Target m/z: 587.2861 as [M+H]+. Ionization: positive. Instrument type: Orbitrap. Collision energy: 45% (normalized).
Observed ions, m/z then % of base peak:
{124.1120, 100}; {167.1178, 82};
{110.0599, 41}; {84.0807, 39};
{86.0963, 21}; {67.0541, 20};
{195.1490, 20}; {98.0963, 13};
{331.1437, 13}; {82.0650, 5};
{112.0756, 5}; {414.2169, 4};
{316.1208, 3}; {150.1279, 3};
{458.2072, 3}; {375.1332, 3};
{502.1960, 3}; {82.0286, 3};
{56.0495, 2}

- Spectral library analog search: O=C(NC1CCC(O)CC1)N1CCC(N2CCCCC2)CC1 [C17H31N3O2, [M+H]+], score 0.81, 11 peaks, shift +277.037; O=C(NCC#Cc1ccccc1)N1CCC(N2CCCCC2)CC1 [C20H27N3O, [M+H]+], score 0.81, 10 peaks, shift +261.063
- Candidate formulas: C33H38N4O6 (-0.5 ppm), C34H36F6N2 (+0.9 ppm), C23H44F2N6O5S2 (+0.9 ppm); 235 CHNOPSFCl formulas within 5 ppm
- Identify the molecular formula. C33H38N4O6
- Which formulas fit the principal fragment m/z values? 167.1178 C9H15N2O+, 124.1120 C8H14N+, 110.0599 C6H8NO+
- Any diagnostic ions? 84.0807 = tetrahydropyridinium (piperidine type)
- What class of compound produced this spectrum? Camptothecins
- NP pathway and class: Alkaloids; Tryptophan alkaloids
- SMILES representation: CCc1c2c(nc3ccc(OC(=O)N4CCC(N5CCCCC5)CC4)cc13)-c1cc3c(c(=O)n1C2)COC(=O)C3(O)CC
- Exam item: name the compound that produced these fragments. irinotecan
